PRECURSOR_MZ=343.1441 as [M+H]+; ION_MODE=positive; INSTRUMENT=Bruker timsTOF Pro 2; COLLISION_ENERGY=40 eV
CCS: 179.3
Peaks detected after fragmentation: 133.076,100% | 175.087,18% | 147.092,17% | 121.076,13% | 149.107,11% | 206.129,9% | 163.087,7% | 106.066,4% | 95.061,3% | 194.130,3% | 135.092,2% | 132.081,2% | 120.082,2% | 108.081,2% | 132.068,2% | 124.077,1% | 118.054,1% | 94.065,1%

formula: C14H22N4O4S
smiles: CN1C(=O)CCC(CNS(=O)(=O)C2COC2)C1c1cnn(C)c1
